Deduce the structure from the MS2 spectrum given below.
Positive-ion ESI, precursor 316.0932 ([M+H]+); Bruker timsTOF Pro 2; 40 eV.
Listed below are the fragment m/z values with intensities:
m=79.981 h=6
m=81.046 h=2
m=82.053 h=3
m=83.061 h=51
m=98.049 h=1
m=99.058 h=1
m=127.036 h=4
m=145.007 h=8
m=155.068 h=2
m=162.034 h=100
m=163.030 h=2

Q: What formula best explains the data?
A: C13H15F2N3O2S
Q: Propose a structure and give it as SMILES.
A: N(C(C)(C)c1ccc(F)c(F)c1)S(=O)(=O)c1ccnn1C
